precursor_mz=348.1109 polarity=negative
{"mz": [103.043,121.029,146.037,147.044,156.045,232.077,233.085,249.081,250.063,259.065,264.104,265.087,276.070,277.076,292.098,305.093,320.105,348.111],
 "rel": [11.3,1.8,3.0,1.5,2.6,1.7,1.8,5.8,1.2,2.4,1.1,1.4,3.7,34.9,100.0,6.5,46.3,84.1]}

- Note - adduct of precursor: [M-H]-
- Formula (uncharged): C18H15N5O3
- Write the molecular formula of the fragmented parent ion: C18H14N5O3-
- Which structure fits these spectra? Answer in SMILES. COc1ccc2oc(C)c(C(=O)Nc3cccc(-c4nnn[nH]4)c3)c2c1
- Which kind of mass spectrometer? Bruker timsTOF Pro 2
- CE: 20 eV
- Collision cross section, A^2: 183.5
